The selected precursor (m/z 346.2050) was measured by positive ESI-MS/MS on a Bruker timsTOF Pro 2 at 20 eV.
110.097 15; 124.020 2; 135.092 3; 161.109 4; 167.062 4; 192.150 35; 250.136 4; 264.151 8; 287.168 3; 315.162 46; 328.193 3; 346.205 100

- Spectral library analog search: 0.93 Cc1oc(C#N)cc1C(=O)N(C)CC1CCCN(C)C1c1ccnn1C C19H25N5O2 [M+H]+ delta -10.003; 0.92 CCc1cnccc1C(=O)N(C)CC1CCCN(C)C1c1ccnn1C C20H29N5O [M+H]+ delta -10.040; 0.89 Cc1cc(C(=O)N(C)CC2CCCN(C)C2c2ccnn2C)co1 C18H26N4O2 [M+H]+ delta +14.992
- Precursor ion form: [M+H]+
- What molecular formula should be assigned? C18H24FN5O
- Give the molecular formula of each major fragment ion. 315.162 C17H20FN4O+, 287.168 C16H20FN4+, 264.151 C14H19FN3O+, 250.136 C13H17FN3O+, 192.150 C11H18N3+, 167.062 C8H8FN2O+, 110.097 C7H12N+
- Write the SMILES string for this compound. c1(C2C(CN(C)C(=O)c3ccncc3F)CCCN2C)ccnn1C
